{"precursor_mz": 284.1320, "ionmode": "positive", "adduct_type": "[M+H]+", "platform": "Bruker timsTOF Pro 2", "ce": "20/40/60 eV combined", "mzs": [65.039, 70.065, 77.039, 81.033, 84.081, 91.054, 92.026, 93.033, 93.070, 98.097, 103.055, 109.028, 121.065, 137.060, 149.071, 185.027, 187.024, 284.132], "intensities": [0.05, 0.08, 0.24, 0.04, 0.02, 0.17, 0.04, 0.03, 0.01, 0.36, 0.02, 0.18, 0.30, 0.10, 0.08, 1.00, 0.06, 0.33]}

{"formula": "C14H21NO3S", "smiles": "CCOc1ccc(S(=O)(=O)N2CCCCCC2)cc1"}
